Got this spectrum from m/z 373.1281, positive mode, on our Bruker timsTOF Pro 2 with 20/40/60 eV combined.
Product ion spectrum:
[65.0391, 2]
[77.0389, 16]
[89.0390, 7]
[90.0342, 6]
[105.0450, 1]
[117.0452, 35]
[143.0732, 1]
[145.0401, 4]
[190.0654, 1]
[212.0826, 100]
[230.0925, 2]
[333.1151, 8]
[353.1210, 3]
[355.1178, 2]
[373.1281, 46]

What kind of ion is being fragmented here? [M+H]+
Base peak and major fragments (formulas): 333.1151 C19H14FN4O+, 212.0826 C12H10N3O+, 77.0389 C6H5+
Which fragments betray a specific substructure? 77.0389 = phenyl
Assigned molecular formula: C19H15F3N4O
Write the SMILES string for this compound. O=C(Nc1ccccc1C(F)(F)F)c1nc(C2CC2)n(-c2ccccc2)n1
Name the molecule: 5-cyclopropyl-1-phenyl-N-[2-(trifluoromethyl)phenyl]-1H-1,2,4-triazole-3-carboxamide
